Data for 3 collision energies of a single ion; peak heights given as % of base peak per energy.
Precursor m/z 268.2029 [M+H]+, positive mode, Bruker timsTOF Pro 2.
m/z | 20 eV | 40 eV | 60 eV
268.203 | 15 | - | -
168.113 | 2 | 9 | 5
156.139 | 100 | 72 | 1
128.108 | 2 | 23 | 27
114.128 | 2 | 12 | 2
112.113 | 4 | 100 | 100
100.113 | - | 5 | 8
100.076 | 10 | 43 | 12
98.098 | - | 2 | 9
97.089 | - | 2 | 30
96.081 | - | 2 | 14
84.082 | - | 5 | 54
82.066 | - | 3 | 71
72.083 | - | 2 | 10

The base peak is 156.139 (C9H18NO+) when the collision energy is low and 112.113 (C7H14N+) when it is high.
fragments	156.139 C9H18NO+; 128.108 C7H14NO+; 114.128 C7H16N+; 112.113 C7H14N+; 100.076 C5H10NO+; 97.089 C6H11N+; 96.081 C6H10N+; 84.082 C5H10N+
formula	C14H25N3O2
smiles	CCCc1nc(CN2CCCOC(C(C)C)C2)no1
name	2-(propan-2-yl)-4-[(5-propyl-1,2,4-oxadiazol-3-yl)methyl]-1,4-oxazepane
